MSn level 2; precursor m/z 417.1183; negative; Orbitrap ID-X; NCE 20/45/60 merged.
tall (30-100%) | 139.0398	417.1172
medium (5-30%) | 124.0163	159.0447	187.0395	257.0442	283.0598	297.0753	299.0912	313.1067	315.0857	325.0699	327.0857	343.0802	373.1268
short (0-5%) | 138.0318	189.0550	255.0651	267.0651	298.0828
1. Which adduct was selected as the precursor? [M-H]-
2. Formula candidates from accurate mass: C15H23FN6O3S2 (-0.3 ppm), C20H17F3N4O3 (+0.7 ppm), C21H22O9 (-1.9 ppm), C14H28ClFN4O3S2 (-4.7 ppm); 111 CHNOPSFCl formulas within 5 ppm
3. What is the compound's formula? C21H22O9
4. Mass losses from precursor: CO2 (carbon dioxide) to 373.1268
5. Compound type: Lignans, neolignans and related compounds / Aryltetralin lignans
6. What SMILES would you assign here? COc1cc(C2c3cc4c(c(O)c3CC(CO)C2C(=O)O)OCO4)cc(OC)c1O
